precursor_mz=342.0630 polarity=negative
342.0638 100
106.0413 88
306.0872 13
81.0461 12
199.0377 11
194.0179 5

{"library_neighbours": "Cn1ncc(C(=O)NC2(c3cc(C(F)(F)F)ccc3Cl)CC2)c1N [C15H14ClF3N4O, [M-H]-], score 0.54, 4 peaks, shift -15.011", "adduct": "[M-H]-", "formula": "C15H13ClF3N3O", "precursor_ion": "C15H12ClF3N3O-", "fragments": "306.0872 C15H11F3N3O-, 194.0179 C10H6ClFN-, 106.0413 C5H4N3-, 81.0461 C4H5N2-", "smiles": "Cc1[nH]ncc1C(=O)NC1(c2cc(C(F)(F)F)ccc2Cl)CC1", "instrument": "Bruker timsTOF Pro 2", "collision_energy": "stepped 20/40/60 eV", "ccs": "180.0"}
